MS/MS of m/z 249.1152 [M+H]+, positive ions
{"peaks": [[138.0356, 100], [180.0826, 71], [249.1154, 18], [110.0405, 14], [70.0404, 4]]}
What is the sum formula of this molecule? C12H13FN4O
Fragment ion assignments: 180.0826 C10H11FNO+; 138.0356 C7H5FNO+; 110.0405 C6H5FN+; 70.0404 C2H4N3+
Structure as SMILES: CC(CC(=O)Nc1ccc(F)cc1)n1cncn1
Instrument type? Bruker timsTOF Pro 2
Which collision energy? 20 eV
Collision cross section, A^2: 160.2
